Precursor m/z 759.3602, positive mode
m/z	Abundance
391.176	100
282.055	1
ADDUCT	[2M+Na]+
FORMULA	C20H24N4O3
SMILES	O=C(Nc1nc(-c2ccccc2)co1)C1CCN(C(=O)N2CCCC2)CC1
INSTRUMENT	Bruker timsTOF Pro 2
COLLISION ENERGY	20 eV
CCS	260.2
